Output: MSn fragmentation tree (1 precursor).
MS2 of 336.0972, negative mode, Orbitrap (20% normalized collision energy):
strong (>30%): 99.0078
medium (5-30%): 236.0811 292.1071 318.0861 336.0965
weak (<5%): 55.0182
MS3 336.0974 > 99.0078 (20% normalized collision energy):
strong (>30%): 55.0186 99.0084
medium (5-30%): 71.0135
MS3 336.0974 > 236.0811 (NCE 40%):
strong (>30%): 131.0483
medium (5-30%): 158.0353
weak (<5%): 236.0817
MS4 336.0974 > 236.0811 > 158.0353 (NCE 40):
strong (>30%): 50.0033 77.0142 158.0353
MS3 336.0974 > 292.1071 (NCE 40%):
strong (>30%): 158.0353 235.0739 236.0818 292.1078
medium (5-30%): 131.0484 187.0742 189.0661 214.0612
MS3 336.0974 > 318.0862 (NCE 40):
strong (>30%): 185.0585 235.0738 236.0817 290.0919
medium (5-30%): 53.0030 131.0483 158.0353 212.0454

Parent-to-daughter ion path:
C18H14N3O4- -(C14H11N3O)-> C4H3O3-
C18H14N3O4- -(C4H4O3)-> C14H10N3O- -(C6H6)-> C8H4N3O-
C18H14N3O4- -(CO2)-> C17H14N3O2-
C18H14N3O4- -(H2O)-> C18H12N3O3-
Adduct	[M-H]-
Formula	C18H15N3O4
Smiles	c1cccc(C(=O)n2ncc3cc(NC(=O)CCC(=O)O)ccc32)c1
Name	4-[(1-benzoyl-1H-indazol-5-yl)amino]-4-oxobutanoic acid
